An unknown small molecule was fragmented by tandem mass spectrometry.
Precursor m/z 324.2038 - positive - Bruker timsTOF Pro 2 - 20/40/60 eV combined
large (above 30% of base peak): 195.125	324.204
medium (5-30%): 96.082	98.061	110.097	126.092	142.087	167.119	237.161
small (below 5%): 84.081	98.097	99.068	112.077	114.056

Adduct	[M+H]+
Formula	C15H25N5O3
Smiles	C1CCC(O)(Cn2ccnn2)CN1CCC(=O)N1CCOCC1
